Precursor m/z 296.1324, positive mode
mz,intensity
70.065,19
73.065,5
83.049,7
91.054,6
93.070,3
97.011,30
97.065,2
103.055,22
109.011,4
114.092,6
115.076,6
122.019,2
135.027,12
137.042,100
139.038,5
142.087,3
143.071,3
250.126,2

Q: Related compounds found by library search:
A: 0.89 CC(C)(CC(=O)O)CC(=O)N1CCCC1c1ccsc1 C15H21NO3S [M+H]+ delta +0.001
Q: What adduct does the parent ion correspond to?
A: [M+H]+
Q: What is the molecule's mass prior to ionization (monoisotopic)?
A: 295.1242
Q: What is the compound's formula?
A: C15H21NO3S
Q: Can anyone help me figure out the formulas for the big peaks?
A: 137.042 C8H9S+; 135.027 C8H7S+; 97.011 C5H5S+; 83.049 C5H7O+; 70.065 C4H8N+
Q: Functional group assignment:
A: carboxylic acid; amide; pyrrolidine; thiophene
Q: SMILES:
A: CC(C)(CC(=O)O)CC(=O)N1CCCC1c1cccs1
Q: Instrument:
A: Bruker timsTOF Pro 2
Q: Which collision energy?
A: 40 eV
Q: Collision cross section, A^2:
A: 163.7
